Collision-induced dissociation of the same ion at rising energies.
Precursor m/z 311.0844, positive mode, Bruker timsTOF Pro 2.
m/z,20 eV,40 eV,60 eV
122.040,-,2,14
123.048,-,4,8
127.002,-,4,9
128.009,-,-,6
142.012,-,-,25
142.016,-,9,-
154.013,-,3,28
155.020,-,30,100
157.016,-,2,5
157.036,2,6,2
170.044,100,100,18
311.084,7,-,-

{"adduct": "[M+H]+", "formula": "C12H14F4N2OS", "smiles": "CSc1ccc(NCC(=O)N(C)CC(F)(F)F)cc1F"}
